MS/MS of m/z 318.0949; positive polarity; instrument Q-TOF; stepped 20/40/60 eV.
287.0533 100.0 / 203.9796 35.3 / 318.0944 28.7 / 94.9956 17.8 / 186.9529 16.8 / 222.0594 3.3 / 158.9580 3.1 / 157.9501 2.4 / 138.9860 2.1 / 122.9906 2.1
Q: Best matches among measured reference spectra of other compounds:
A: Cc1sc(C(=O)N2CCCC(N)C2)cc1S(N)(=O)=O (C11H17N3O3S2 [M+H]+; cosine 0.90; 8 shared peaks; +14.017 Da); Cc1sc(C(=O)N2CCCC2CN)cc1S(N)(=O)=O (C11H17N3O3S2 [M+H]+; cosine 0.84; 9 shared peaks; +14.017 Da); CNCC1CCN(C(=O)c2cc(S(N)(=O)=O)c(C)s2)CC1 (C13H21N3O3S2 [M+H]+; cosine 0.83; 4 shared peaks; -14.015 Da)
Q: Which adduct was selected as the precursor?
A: [M+H]+
Q: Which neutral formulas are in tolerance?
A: C9H20NO9P (+0.2 ppm), C12H19N3O3S2 (+2.6 ppm), C9H15ClF3N5O2 (+3.1 ppm), C13H12FN7S (+5.5 ppm), C12H16FN3O4S (+9.7 ppm); 56 CHNOPSFCl formulas within 10 ppm
Q: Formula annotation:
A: C12H19N3O3S2
Q: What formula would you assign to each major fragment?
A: 287.0533 C11H15N2O3S2+; 203.9796 C6H6NO3S2+; 186.9529 C6H3O3S2+; 158.9580 C5H3O2S2+; 94.9956 C5H3S+
Q: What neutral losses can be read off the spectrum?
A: CH5N (methylamine) to 287.0533
Q: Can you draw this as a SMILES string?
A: CNCC1CCCN1C(=O)c1cc(S(N)(=O)=O)c(C)s1
